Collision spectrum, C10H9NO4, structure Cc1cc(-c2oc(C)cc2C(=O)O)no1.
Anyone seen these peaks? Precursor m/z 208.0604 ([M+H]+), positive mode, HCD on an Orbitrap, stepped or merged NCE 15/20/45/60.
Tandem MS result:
**over 30%** 208.061 / 190.050
**5 to 30%** 128.034 / 79.018 / 52.031 / 43.018
**up to 5%** 78.034
